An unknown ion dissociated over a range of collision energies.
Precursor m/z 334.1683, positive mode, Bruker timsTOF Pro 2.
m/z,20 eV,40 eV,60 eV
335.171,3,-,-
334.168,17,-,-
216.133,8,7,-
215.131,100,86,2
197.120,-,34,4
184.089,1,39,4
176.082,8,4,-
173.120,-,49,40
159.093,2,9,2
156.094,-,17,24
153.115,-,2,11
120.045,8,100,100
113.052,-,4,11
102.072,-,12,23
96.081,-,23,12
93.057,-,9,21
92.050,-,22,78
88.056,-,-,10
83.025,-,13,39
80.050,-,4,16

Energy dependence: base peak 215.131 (C9H16FN4O+) at low CE -> 120.045 (C7H6NO+) at high CE.
- Which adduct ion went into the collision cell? [M+H]+
- Which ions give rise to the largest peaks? 215.131 C9H16FN4O+; 197.120 C9H14FN4+; 184.089 C8H11FN3O+; 173.120 C7H14FN4+; 156.094 C7H11FN3+; 120.045 C7H6NO+; 102.072 C5H9FN+; 96.081 C6H10N+
- State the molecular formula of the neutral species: C16H20FN5O2
- Annotated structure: c1cncc(CC(=O)N(C)CC2CC(F)CN2c2nnc(C)o2)c1
